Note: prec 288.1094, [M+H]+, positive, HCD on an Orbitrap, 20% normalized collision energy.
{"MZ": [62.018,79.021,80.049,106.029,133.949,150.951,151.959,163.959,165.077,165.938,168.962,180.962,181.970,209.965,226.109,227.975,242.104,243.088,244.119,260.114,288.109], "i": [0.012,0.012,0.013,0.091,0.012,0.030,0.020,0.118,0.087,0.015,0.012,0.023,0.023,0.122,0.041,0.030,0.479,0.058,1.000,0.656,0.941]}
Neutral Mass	287.1018
Formula	C13H13N5O3
Neutral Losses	CO (carbon monoxide) to 260.114, CO2 (carbon dioxide) to 244.119, CH2O2 (formic acid (or H2O + CO)) to 242.104
Smiles	Cc1nnc(NC(=O)c2ccc(C(=O)O)nc2)n1C1CC1
